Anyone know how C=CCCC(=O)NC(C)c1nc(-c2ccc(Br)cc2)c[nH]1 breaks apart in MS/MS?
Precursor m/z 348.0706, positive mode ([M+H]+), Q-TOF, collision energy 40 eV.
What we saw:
strong [> 30 %]: 170.0844 [C11H10N2+], 249.0028 [C11H10BrN2+]. medium [5–30 %]: 117.0577. weak [≤ 5 %]: 169.0772 [C11H9N2+], 222.9872 [C9H8BrN2+].
